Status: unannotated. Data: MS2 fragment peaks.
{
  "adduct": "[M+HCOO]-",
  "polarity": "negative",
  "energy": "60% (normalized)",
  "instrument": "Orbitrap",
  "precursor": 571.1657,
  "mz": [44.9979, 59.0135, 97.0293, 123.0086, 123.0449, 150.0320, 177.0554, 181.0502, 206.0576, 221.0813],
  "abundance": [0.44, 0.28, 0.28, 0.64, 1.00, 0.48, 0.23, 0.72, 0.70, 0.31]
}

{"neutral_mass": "526.1686", "formula": "C24H30O13", "rdbe": "10", "name": "6-O-Veratroylcatalpol", "smiles": "COc1ccc(C(=O)OC2C3C=COC(OC4OC(CO)C(O)C(O)C4O)C3C3(CO)OC23)cc1OC", "main_family": "Plantaginaceae"}
